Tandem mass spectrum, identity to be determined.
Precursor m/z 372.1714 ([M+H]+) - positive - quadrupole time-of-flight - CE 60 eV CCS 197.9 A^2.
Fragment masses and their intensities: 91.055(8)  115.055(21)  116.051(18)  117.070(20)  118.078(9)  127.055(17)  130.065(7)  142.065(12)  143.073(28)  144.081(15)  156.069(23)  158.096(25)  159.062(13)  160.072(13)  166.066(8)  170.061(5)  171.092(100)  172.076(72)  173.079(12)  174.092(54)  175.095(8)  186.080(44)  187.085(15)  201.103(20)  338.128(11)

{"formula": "C23H21N3O2", "smiles": "CC(C)c1ccc2nc(CC(=O)Nc3cccc4ccccc34)[nH]c(=O)c2c1"}
